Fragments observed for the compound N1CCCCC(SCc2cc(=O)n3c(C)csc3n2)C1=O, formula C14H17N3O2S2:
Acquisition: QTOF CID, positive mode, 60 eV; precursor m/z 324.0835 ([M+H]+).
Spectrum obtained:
- MAJOR (30-100%): 183.005; 139.033; 125.018; 84.081
- MODERATE (5-30%): 211.000; 168.989; 152.040; 151.033
